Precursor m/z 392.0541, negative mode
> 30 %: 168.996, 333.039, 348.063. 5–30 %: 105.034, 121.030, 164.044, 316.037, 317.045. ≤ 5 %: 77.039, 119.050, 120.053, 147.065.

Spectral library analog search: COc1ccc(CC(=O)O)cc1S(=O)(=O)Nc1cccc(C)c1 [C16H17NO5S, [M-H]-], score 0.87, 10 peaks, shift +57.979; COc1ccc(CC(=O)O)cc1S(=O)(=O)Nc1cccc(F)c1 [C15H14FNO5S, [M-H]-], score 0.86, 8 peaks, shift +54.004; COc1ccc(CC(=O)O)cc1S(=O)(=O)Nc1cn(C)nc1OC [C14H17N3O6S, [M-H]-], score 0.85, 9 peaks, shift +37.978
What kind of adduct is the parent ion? [M-H]-
Neutral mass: 393.0606
Formula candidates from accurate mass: C14H14F3N3O5S (+1.9 ppm), C10H19ClF2N5O3PS (+2.8 ppm), C16H12F5NO5 (-5.6 ppm), C17H8F5N5O (-9.0 ppm); 187 CHNOPSFCl formulas within 10 ppm
Suggest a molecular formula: C14H14F3N3O5S
Losses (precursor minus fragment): CO2 (carbon dioxide) to 348.063
Tentative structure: COc1ccc(CC(=O)O)cc1S(=O)(=O)Nc1cn(C)nc1C(F)(F)F
Instrument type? Bruker timsTOF Pro 2
Which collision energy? 20/40/60 eV combined
Collision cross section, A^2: 186.3
